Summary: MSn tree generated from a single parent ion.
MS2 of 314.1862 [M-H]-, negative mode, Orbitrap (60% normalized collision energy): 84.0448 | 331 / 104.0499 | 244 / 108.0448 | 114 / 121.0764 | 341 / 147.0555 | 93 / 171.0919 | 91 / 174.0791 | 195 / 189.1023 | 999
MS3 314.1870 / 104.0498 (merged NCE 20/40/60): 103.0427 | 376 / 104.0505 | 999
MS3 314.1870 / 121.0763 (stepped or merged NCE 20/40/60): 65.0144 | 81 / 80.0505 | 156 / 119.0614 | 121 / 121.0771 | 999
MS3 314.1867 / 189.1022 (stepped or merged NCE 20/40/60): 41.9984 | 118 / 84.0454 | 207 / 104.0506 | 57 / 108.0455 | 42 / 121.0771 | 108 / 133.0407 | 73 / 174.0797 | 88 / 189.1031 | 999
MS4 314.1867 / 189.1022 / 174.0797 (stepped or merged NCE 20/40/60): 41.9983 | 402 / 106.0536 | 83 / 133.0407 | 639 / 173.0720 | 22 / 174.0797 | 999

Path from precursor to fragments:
C18H24N3O2-, minus C11H18N2O2 gives C7H6N-
C18H24N3O2-, minus C11H15NO2 gives C7H9N2-
C18H24N3O2-, minus C7H11NO gives C11H13N2O-, minus CH3 gives C10H10N2O-
Formula: C18H25N3O2
Smiles: Cc1ccc(NC(=O)NC2CCCCC2)cc1NC(=O)C1CC1
